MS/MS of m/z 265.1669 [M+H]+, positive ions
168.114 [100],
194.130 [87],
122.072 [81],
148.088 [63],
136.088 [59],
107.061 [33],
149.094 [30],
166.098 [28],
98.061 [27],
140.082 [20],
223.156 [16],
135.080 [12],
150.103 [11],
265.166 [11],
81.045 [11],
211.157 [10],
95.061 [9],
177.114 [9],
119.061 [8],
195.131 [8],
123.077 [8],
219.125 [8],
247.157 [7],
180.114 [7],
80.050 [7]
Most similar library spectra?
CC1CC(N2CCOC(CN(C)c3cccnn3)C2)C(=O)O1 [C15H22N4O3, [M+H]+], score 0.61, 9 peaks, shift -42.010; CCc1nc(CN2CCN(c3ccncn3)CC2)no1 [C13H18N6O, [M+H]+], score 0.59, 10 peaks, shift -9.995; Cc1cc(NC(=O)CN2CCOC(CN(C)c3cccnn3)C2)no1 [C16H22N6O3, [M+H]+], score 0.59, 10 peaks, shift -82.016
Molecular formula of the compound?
C13H20N4O2
Which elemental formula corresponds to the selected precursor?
C13H21N4O2+
Double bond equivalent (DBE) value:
6
Structure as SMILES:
C1CNC(=O)CCN1c1cc(C)nc(COCC)n1
Which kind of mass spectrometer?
Bruker timsTOF Pro 2
Collision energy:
40 eV
